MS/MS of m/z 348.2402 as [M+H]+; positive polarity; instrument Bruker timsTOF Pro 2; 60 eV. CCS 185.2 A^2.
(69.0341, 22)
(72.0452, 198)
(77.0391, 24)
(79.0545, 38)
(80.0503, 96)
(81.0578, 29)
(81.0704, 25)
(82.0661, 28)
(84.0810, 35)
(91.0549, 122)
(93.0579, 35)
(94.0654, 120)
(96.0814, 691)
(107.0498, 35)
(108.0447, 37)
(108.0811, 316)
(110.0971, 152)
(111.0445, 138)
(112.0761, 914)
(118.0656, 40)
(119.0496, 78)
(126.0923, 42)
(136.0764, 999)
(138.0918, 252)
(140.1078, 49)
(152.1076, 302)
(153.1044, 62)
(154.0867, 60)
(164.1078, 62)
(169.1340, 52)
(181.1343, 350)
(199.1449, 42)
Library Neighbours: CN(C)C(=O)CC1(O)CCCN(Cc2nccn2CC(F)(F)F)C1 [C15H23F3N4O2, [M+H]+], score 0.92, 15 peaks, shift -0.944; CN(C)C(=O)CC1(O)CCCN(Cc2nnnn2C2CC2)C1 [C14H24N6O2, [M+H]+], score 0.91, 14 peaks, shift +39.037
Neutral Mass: 347.2321
Candidate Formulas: C15H30FN5O3 (-1.0 ppm), C18H29N5O2 (+2.3 ppm), C17H34ClN3O2 (-3.0 ppm), C18H37NOS2 (+3.6 ppm); 13 CHNOPSFCl formulas within 10 ppm
Formula: C18H29N5O2
Precursor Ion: C18H30N5O2+
Fragments: 181.1343 C10H17N2O+; 136.0764 C8H10NO+; 112.0761 C6H10NO+; 108.0811 C7H10N+; 96.0814 C6H10N+
Rdbe: 7
Smiles: CN(C)C(=O)CC1(O)CCCN(Cc2nnc(C3CC3)n2C2CC2)C1
Name: 2-{1-[(4,5-dicyclopropyl-4H-1,2,4-triazol-3-yl)methyl]-3-hydroxypiperidin-3-yl}-N,N-dimethylacetamide
